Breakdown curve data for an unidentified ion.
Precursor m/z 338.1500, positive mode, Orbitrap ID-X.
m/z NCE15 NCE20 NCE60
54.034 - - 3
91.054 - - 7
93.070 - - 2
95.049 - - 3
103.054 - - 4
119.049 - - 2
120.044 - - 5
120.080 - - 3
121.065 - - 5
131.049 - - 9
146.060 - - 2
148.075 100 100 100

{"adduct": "[M+H]+", "fragments": "148.075 C9H10NO+", "formula": "C19H19N3O3", "smiles": "N1CCOc2ccccc2C1c1nc(-c2ccc(C)c(OC)c2)no1"}
